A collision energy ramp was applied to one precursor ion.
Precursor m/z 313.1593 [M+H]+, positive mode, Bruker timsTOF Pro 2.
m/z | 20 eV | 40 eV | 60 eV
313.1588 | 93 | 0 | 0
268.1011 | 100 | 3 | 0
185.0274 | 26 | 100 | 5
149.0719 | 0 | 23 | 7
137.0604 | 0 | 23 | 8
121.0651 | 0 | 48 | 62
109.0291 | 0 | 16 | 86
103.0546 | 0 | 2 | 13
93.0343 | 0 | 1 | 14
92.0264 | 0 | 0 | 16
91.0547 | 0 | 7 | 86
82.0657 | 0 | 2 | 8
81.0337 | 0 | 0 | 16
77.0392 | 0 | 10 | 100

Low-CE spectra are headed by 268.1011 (C13H18NO3S+); high-CE spectra are headed by 77.0392 (C6H5+).
1. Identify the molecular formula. C15H24N2O3S
2. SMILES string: CCOc1ccc(S(=O)(=O)N2CCCC(N(C)C)C2)cc1
3. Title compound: 1-(4-ethoxybenzenesulfonyl)-N,N-dimethylpiperidin-3-amine
